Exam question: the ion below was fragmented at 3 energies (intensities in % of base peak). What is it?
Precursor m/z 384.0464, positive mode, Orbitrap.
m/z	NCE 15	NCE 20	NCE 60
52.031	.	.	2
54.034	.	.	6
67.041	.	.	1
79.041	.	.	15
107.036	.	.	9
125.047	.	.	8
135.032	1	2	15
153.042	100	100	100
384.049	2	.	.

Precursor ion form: [M+H]+
Write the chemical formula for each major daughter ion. 153.042 C7H7NO3+, 135.032 C7H5NO2+, 79.041 C5H5N+
Proposed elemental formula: C15H8F7NO3
Structure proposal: O=C(O)c1cc(NCc2c(F)c(F)c(C(F)(F)F)c(F)c2F)ccc1O
Which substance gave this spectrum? Nelonemdaz
